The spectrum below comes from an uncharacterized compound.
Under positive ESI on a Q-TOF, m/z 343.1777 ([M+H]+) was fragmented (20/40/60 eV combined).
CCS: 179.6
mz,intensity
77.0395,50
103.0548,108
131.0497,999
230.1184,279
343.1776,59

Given [M+H]+, one obtains M = 343.1777 - 1.0073 = 342.1704 Da.
Searched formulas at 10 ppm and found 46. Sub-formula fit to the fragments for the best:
C15H23FN4O4 +0.3 ppm, 100%
C11H22N10OS +1.6 ppm, 100%
C18H22N4O3 +3.6 ppm, 100%
Candidate C18H22N4O3 preferred (+3.6 ppm, RDBE 10); candidates such as C15H23FN4O4 achieve the same coverage only with more heteroatom kinds.
Annotated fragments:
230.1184 C14H16NO2+, loss of C4H7N3O
131.0497 C9H7O+, loss of C9H16N4O2
103.0548 C8H7+, loss of C10H16N4O3
77.0395 C6H5+, loss of C12H18N4O3; phenyl
Here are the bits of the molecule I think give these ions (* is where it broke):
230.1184 *C1CC(OC)CN1Cc1coc2ccccc12
131.0497 *Cc1coc2ccccc12
Final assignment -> 3-[(2S,4S)-1-[(1-benzofuran-3-yl)methyl]-4-methoxypyrrolidin-2-yl]-4-ethyl-4,5-dihydro-1H-1,2,4-triazol-5-one, C18H22N4O3, CCn1c(C2CC(OC)CN2Cc2coc3ccccc23)n[nH]c1=O
